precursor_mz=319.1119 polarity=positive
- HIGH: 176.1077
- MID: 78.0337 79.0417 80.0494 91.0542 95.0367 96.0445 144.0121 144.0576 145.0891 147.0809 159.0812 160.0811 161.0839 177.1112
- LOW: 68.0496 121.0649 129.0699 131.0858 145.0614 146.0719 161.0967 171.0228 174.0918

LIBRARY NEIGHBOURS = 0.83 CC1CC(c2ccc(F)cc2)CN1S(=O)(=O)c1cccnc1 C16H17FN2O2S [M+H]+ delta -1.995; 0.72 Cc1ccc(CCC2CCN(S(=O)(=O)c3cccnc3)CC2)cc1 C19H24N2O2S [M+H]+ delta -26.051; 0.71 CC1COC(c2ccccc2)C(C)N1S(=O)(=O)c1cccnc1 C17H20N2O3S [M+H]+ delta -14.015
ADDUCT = [M+H]+
CANDIDATE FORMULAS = C16H18N2O3S (+2.5 ppm), C18H16F2O3 (-6.7 ppm), C10H18ClF3N4O2 (-7.6 ppm), C8H17ClF2N6O3 (+8.6 ppm); 65 CHNOPSFCl formulas within 10 ppm
FORMULA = C16H18N2O3S
FRAGMENTS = 176.1077 C11H14NO+, 161.0839 C10H11NO+, 159.0812 C11H11O+, 144.0576 C10H8O+, 80.0494 C5H6N+
SMILES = C1(c2ccccc2OC)CCN(S(=O)(=O)c2cccnc2)C1
INSTRUMENT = Bruker timsTOF Pro 2
COLLISION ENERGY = 40 eV
CCS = 167.2
